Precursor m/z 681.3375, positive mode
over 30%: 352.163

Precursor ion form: [2M+Na]+. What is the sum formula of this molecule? C18H23N3O3. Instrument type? Bruker timsTOF Pro 2. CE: 20/40/60 eV combined. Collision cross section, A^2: 247.3.
